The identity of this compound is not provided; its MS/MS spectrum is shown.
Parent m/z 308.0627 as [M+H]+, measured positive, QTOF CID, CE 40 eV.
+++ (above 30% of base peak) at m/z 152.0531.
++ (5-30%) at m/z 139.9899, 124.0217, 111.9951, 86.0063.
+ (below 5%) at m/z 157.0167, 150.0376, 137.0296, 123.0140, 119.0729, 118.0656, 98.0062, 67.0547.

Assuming [M+H]+, what neutral mass results? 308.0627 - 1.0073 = 307.0554 Da.
My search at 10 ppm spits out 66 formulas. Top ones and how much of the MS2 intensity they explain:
C10H15FN3O3PS -0.5 ppm, 100%
C11H15ClFN3O2S -1.1 ppm, 100%
C14H14ClN3OS +2.6 ppm, 100%
C13H14N3O2PS +3.2 ppm, 100%
Although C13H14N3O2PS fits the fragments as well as C14H14ClN3OS does, the formula is C14H14ClN3OS (+2.6 ppm, RDBE 9).
Here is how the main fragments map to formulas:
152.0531 C8H10NS+, loss of C6H5ClN2O
139.9899 C6H3ClNO+, loss of C8H12N2S
124.0217 C6H6NS+, loss of C8H9ClN2O
111.9951 C5H3ClN+, loss of C9H12N2OS
86.0063 C3H4NS+, loss of C11H11ClN2O
Proposed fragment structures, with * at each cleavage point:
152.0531 *C1(c2nccs2)CCCC1
139.9899 *C(=O)c1ncccc1Cl
111.9951 *c1ncccc1Cl
86.0063 *c1nccs1
Assigned: 3-chloro-N-[1-(1,3-thiazol-2-yl)cyclopentyl]pyridine-2-carboxamide / C14H14ClN3OS / O=C(NC1(c2nccs2)CCCC1)c1ncccc1Cl
